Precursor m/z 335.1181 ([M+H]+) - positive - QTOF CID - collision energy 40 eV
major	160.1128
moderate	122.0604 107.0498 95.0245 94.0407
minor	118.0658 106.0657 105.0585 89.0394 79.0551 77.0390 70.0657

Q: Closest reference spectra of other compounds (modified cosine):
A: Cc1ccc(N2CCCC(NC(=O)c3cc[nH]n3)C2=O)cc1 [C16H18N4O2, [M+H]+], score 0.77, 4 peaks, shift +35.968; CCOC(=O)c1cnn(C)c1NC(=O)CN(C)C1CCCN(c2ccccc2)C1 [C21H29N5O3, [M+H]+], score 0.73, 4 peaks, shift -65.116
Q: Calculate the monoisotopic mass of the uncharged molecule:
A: 334.1100
Q: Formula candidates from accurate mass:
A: C15H18N4O3S (+2.6 ppm), C13H15FN8S (-4.8 ppm), C9H21Cl2FN6O2 (+6.3 ppm), C10H18F4N4O2S (+6.5 ppm); 79 CHNOPSFCl formulas within 10 ppm
Q: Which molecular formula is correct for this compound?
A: C15H18N4O3S
Q: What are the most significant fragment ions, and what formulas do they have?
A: 118.0658 C8H8N+; 95.0245 C4H3N2O+; 94.0407 C4H4N3+; 79.0551 C6H7+
Q: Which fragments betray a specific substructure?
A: 77.0390 = phenyl, 70.0657 = pyrrolinium (proline/pyrrolidine immonium)
Q: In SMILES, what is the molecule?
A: O=C(NCc1ccc(S(=O)(=O)N2CCCC2)cc1)c1cc[nH]n1
